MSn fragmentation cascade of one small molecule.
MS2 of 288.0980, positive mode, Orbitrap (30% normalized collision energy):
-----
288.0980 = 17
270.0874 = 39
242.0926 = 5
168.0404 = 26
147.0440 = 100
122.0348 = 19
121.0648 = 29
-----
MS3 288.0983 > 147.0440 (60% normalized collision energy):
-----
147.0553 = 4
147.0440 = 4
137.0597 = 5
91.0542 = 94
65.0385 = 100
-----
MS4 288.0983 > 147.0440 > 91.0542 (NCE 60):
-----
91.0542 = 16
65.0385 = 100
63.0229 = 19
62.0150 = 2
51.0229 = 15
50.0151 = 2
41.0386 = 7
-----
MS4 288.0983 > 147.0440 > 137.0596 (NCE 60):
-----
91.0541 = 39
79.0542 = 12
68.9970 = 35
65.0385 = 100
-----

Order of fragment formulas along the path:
C14H14N3O4+ -(C5H7N3O2)-> C9H7O2+ -(C2O2)-> C7H7+
1. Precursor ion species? [M+H]+
2. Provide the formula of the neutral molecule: C14H13N3O4
3. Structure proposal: O=C(O)Cn1ccc(NC(=O)c2ccc3c(c2)CCO3)n1
